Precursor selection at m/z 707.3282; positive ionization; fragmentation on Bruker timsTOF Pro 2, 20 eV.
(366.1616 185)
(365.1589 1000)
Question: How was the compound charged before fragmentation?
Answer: [2M+Na]+
Question: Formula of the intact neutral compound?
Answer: C18H22N4O3
Question: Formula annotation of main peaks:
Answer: 365.1589 C18H22N4NaO3+
Question: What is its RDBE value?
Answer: 10
